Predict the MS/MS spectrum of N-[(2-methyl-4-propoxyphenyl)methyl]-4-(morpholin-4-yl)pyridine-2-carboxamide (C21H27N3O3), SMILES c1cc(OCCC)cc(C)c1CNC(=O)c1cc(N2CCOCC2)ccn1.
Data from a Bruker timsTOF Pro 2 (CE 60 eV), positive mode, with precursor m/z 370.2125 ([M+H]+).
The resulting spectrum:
30-100%: 121.0653 [C8H9O+]
5-30%: 91.0549 [C7H7+] 77.0393 [C6H5+]
0-5%: 163.0871 [C9H11N2O+] 103.0547 [C8H7+] 93.0706 [C7H9+]
CCS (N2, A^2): 204.0
